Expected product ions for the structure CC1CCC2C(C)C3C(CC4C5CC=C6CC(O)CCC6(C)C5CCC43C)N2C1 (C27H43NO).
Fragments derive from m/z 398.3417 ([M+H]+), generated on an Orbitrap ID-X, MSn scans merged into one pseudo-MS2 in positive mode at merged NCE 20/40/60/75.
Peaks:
- over 30%: 98.096 [C6H12N+] 398.341 [C27H44NO+]
- 5 to 30%: 55.054 [C4H7+] 56.049 [C3H6N+]
- up to 5%: 81.070 [C6H9+] 105.070 [C8H9+] 126.127 [C8H16N+]
